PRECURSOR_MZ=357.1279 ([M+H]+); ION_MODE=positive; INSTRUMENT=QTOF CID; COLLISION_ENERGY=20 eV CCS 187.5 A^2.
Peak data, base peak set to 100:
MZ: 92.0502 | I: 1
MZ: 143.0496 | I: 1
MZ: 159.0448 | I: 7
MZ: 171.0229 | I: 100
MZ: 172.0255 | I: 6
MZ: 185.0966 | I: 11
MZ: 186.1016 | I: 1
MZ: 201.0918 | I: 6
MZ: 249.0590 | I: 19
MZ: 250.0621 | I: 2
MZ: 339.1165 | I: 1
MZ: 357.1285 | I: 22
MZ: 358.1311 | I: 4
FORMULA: C19H20N2O3S
PRECURSOR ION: C19H21N2O3S+
RDBE: 11
NAME: 4-propoxy-N-[(pyridin-2-yl)methyl]naphthalene-1-sulfonamide
SMILES: CCCOc1ccc(S(=O)(=O)NCc2ccccn2)c2ccccc12
